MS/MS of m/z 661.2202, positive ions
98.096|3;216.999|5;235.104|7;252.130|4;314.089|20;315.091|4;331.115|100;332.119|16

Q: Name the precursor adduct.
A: [2M+H]+
Q: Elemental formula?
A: C14H22N2O3S2
Q: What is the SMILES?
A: C(N)C1CCCCN1C(=O)c1cc(CS(C)(=O)=O)c(C)s1
Q: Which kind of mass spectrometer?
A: Bruker timsTOF Pro 2
Q: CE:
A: 20/40/60 eV combined
Q: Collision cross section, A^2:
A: 244.2
